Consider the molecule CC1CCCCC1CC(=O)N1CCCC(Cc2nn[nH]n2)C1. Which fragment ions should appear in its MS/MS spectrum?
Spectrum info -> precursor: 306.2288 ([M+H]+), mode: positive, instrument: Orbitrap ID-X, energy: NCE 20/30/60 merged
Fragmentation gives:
• 44.049 : 15% = C2H6N+
• 55.054 : 14% = C4H7+
• 69.070 : 38% = C5H9+
• 95.085 : 13% = C7H11+
• 96.080 : 10% = C6H10N+
• 98.096 : 14% = C6H12N+
• 109.088 : 10% = C7H11N+
• 111.117 : 12% = C8H15+
• 123.091 : 7%
• 140.118 : 100%
• 168.124 : 67% = C7H14N5+
• 306.229 : 29% = C16H28N5O+
